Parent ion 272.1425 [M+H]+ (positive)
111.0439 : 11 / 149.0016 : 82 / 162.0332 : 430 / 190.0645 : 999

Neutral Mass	271.1354
Formula	C12H21N3O2S
Smiles	n1(CC)cncc1S(=O)(=O)N(C)C1(C)CCCC1
Instrument	Orbitrap ID-X
Collision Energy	NCE 30
